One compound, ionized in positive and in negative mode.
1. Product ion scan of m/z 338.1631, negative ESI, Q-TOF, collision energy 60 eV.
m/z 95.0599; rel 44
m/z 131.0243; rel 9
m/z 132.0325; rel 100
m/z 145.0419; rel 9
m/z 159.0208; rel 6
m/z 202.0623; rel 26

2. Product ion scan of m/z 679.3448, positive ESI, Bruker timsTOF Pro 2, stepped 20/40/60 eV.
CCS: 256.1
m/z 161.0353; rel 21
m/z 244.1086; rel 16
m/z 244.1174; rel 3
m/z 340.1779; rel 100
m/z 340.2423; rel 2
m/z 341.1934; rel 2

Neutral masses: 339.1704 from 338.1631 as [M-H]-; 339.1688 from 679.3448 as [2M+H]+.
Give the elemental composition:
C18H21N5O2
Product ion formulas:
from the [M-H]- precursor, 202.0623 C10H8N3O2-; 159.0208 C8H3N2O2-; 145.0419 C8H5N2O-; 131.0243 C7H3N2O-; 95.0599 C5H7N2-
Assigned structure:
c1cc(C(=O)N2CCCC(n3ccnc3CC)C2)cc2[nH]c(=O)[nH]c12
